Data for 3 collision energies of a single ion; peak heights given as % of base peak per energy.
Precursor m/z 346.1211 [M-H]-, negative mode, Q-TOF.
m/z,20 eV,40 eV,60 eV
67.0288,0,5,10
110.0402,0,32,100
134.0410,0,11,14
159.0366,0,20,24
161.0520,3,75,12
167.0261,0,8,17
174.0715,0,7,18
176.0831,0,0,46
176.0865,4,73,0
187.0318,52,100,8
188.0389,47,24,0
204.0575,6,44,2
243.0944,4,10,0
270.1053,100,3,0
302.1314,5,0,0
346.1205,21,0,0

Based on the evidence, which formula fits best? C17H18FN3O4
Structure, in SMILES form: O=C(O)C1(COC)CCCN1C(=O)c1cncn1-c1ccc(F)cc1
